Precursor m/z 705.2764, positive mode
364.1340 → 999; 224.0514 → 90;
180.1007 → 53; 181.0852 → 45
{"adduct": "[2M+Na]+", "formula": "C17H21F2NO4", "smiles": "C1CCOC(CCC(=O)NC(C)(C(=O)O)c2cc(F)ccc2F)C1", "instrument": "Bruker timsTOF Pro 2", "collision_energy": "40 eV", "ccs": "247.9"}
